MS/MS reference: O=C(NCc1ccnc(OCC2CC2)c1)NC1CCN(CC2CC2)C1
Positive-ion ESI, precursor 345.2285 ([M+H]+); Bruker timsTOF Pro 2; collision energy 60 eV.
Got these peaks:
68.0497 80
70.0656 999
80.0501 165
82.0650 135
83.0732 59
87.0918 311
96.0808 114
106.0652 115
108.0448 64
113.0717 131
122.0977 80
124.1126 321
125.0713 297
133.0398 47
141.1402 111
151.0511 138
Ion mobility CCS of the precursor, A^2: 191.5
